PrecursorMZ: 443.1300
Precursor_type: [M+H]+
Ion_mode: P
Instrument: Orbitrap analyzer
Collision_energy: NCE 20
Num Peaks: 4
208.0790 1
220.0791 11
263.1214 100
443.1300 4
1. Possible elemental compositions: C12H21ClF2N10O2S (+0.2 ppm), C14H24ClF5N4O2S (-0.3 ppm), C22H23ClN4O2S (-0.7 ppm), C11H19F5N6O7 (-1.8 ppm), C14H21F3N6O5S (-4.3 ppm); 148 CHNOPSFCl formulas within 5 ppm
2. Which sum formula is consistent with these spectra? C22H23ClN4O2S
3. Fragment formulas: 263.1214 C14H19N2OS+; 220.0791 C12H14NOS+
4. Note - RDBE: 13
5. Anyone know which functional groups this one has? amide, tertiary amine, thioether, benzene ring, aryl chloride
6. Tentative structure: C1CN(Cc2nc(-c3ccc(Cl)cc3)no2)CCCN1C(=O)CSc1ccccc1
7. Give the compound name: 1-(4-{[3-(4-CHLOROPHENYL)-1,2,4-OXADIAZOL-5-YL]METHYL}-1,4-DIAZEPAN-1-YL)-2-(PHENYLSULFANYL)ETHAN-1-ONE
